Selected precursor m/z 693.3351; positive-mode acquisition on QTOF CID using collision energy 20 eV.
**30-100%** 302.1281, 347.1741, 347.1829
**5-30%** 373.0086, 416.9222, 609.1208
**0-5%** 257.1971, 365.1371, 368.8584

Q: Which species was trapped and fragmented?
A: [2M+H]+
Q: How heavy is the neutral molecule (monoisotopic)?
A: 346.1641
Q: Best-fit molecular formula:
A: C17H22N4O4
